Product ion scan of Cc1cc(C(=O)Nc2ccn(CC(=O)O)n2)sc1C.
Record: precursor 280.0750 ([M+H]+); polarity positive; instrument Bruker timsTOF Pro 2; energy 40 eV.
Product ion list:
HIGH (>30%) at m/z 113.0423 [C6H9S+]; 122.0353 [C5H4N3O+]; 139.0216 [C7H7OS+].
MID (5-30%) at m/z 67.0542; 77.0383; 79.0541; 141.0178; 262.0648 [C12H12N3O2S+].
LOW (<5%) at m/z 85.0105; 111.0262 [C6H7S+]; 138.0372 [C7H8NS+].
CCS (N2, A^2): 165.5
